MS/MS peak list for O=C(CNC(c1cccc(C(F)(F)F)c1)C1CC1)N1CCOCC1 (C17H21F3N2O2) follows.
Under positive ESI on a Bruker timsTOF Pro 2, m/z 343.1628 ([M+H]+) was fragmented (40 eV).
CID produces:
strong (>30%): 159.042 [C8H6F3+] 179.067 [C11H9F2+] 199.073 [C11H10F3+]
medium (5-30%): 88.076 [C4H10NO+] 130.078 [C10H10+] 159.060 [C11H8F+] 164.044 228.100 [C12H13F3N+]
weak (<5%): 68.050 [C4H6N+] 69.058 [C4H7N+] 115.055 129.070 [C10H9+] 177.052 184.050 [C10H7F3+] 197.058 [C11H8F3+] 208.093 [C12H12F2N+]
CCS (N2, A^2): 188.2
